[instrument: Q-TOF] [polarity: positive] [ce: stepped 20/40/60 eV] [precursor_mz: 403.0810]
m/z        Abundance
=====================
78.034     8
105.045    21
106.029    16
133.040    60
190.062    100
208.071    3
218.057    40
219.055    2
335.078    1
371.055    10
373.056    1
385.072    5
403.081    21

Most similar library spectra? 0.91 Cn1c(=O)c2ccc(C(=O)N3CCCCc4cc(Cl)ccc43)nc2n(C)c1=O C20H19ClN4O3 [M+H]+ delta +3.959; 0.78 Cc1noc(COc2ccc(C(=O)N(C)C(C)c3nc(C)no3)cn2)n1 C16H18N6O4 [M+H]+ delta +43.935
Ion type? [M+H]+
Suggest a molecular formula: C18H15ClN4O5
Fragment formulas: 385.072 C18H14ClN4O4+, 371.055 C17H12ClN4O4+, 218.057 C10H8N3O3+, 190.062 C9H8N3O2+
What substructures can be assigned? ester; amide; methoxy; benzene ring; pyridine; pyrimidine; aryl chloride
SMILES: COC(=O)c1ccc(Cl)c(NC(=O)c2ccc3c(=O)n(C)c(=O)n(C)c3n2)c1
